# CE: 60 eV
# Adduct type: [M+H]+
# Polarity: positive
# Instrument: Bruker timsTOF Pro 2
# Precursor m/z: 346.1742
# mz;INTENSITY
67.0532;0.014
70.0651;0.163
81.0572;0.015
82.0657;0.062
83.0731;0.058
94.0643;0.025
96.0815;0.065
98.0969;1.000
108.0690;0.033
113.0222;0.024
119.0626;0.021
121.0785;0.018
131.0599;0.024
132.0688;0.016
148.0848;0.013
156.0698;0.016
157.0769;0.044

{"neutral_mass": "345.1664", "precursor_ion": "C16H23F3N3O2+", "fragments": "98.0969 C6H12N+, 96.0815 C6H10N+, 83.0731 C5H9N+, 82.0657 C5H8N+, 70.0651 C4H8N+", "formula": "C16H22F3N3O2", "rdbe": "6", "groups": "amide; tertiary amine; aniline nitrogen; benzene ring; piperidine; trifluoromethyl", "smiles": "CN1CCC(Nc2ccccc2NC(=O)COCC(F)(F)F)CC1", "name": "N-{2-[(1-methylpiperidin-4-yl)amino]phenyl}-2-(2,2,2-trifluoroethoxy)acetamide"}
